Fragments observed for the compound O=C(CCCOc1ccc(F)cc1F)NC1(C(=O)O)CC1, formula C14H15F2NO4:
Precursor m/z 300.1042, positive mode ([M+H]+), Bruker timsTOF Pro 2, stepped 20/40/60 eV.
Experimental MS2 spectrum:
m/z (Th),Intensity %
102.0558,13
124.0764,17
143.0313,16
157.0468,23
170.0825,11
199.0575,100
254.0989,23
282.0939,12
